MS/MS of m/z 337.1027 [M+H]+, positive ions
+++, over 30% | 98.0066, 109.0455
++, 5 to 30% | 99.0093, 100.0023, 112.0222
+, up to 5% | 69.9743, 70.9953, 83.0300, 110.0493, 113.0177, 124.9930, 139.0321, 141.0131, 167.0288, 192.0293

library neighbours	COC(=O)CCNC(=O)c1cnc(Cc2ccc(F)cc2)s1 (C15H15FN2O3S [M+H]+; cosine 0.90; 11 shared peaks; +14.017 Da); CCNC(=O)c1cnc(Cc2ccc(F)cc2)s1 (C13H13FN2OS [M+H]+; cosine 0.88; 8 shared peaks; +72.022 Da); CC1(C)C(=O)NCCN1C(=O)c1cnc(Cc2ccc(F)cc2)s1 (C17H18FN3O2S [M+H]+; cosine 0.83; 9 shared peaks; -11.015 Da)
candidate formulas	C21H14F2O2 (-2.3 ppm), C16H17FN2O3S (+3.1 ppm), C11H21ClF3N2O2P (-8.0 ppm), C8H16ClF3N6O3 (+8.8 ppm); 94 CHNOPSFCl formulas within 10 ppm
formula	C16H17FN2O3S
fragments	109.0455 C7H6F+
smiles	COC(=O)CC(C)NC(=O)c1cnc(Cc2ccc(F)cc2)s1
instrument	Bruker timsTOF Pro 2
collision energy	60 eV
ccs	183.5
